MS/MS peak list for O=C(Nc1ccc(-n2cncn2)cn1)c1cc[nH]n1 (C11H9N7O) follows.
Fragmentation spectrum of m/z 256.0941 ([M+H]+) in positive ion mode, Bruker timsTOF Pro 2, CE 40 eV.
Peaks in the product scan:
238.0843  5 [C11H8N7+]
163.0623  3
162.0782  33 [C7H8N5+]
145.0518  36 [C7H5N4+]
135.0671  4
118.0411  3
108.0563  2
107.0614  3
95.0249  100 [C4H3N2O+]
91.0303  22 [C5H3N2+]
80.0503  2 [C5H6N+]
76.0192  3 [C5H2N+]
CCS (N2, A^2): 155.8
